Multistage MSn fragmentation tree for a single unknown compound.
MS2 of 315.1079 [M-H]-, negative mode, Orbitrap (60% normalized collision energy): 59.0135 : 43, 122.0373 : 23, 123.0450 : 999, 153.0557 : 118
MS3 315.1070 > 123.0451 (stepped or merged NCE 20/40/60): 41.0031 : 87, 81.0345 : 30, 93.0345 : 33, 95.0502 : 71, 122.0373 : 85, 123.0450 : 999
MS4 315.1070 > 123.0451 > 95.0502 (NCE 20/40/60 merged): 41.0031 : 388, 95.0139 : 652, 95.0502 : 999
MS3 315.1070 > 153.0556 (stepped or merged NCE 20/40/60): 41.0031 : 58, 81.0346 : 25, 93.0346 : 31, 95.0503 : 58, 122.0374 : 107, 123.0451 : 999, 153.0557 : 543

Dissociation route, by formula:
C14H19O8- -(C7H12O6)-> C7H7O2- -(CO)-> C6H7O-
C14H19O8- -(C6H10O5)-> C8H9O3-
Question: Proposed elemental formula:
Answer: C14H20O8
Question: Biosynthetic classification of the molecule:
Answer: Shikimates and Phenylpropanoids / Phenylethanoids (C6-C2)
Question: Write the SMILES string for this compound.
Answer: Oc1cc(CCO)ccc1OC1OC(CO)C(O)C(O)C1O
Question: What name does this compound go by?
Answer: 2-Hydroxy-4-(2-hydroxyethyl)phenyl-beta-D-glucopyranoside
Question: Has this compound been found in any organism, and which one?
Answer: Olea europaea
